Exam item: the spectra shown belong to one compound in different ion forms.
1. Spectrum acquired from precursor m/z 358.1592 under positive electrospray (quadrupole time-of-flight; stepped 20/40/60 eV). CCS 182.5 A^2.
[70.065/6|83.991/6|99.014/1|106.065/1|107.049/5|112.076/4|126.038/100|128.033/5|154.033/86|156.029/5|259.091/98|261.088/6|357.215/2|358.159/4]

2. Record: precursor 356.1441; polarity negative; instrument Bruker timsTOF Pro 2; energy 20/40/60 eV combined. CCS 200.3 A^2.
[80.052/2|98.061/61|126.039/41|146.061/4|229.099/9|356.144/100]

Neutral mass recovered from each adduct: 357.1519 from 358.1592 as [M+H]+; 357.1514 from 356.1441 as [M-H]-.
{"formula": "C19H23N3O2S", "fragments": "from the [M-H]- precursor, 229.099 C13H13N2O2-, 146.061 C9H8NO-, 126.039 C6H8NS-, 98.061 C5H8NO-", "smiles": "CCCc1ncc(C(=O)Nc2ccc(CN(C(C)=O)C3CC3)cc2)s1"}
